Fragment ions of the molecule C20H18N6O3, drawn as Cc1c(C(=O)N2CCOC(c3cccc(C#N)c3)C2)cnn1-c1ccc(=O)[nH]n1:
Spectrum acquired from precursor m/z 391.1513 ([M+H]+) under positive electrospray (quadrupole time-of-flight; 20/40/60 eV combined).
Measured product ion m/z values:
+++ > 30 %: [203.057,391.152]
++ 5–30 %: [148.051,146.048]
CCS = 192.3
